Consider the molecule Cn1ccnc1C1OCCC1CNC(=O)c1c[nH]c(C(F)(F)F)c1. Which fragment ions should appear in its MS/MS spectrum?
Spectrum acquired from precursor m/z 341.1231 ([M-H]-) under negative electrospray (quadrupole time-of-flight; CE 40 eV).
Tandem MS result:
BIG PEAKS [over 30%]: [134.0217 [C5H3F3N-]]
MID-SIZE PEAKS [5 to 30%]: [341.1244 [C15H16F3N4O2-], 321.1184 [C15H15F2N4O2-], 114.0155 [C5H2F2N-]]
SMALL PEAKS [up to 5%]: [159.0177 [C6H2F3N2-], 157.0212, 74.0041 [C5N-]]
Collision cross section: 172.8
